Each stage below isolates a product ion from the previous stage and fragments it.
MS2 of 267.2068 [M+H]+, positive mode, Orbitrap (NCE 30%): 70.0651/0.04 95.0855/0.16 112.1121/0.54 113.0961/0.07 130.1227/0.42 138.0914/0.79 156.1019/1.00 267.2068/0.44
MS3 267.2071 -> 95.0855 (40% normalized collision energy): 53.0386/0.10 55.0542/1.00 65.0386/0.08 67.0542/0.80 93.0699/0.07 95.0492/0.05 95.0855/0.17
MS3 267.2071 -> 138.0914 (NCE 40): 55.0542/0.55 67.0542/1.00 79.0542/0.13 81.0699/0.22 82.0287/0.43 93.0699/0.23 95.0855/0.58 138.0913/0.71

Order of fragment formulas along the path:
C15H27N2O2+ -(C8H16N2O2)-> C7H11+
C15H27N2O2+ -(C7H15NO)-> C8H12NO+
Which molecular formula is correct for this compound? C15H26N2O2. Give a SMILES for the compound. CC1(C)CN(C(=O)NCC2=CCCCC2)CCC1O. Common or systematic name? N-[(cyclohex-1-en-1-yl)methyl]-4-hydroxy-3,3-dimethylpiperidine-1-carboxamide.
